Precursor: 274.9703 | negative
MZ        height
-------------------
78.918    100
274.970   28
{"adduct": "[M-H]-", "neutral_mass": "275.9786", "formula": "C13H9BrO2", "precursor_ion": "C13H8BrO2-", "groups": "carboxylic acid, benzene ring, aryl bromide", "smiles": "O=C(O)c1ccc(-c2cccc(Br)c2)cc1", "instrument": "Orbitrap ID-X", "collision_energy": "stepped or merged NCE 20/30/60"}
